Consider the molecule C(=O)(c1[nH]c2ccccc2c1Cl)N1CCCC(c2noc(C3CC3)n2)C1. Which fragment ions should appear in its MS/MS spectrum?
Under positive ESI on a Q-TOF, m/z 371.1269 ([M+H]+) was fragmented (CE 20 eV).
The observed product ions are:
s (> 30 %):
194.1290 [C10H16N3O+], 220.1084 [C11H14N3O2+]
m (5–30 %):
371.1279 [C19H20ClN4O2+], 178.0066 [C9H5ClNO+]
CCS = 187.2
